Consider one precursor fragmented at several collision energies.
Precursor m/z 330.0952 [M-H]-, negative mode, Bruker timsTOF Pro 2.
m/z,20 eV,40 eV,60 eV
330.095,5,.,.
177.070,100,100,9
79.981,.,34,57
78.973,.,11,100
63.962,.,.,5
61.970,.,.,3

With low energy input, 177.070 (C6H13N2O2S-) is the prominent product ion; with high energy input, 78.973 (HNO2S-) is.
formula	C13H21N3O3S2
smiles	O=S(N)(=O)CC1CCN(C(=O)NCCc2cccs2)CC1
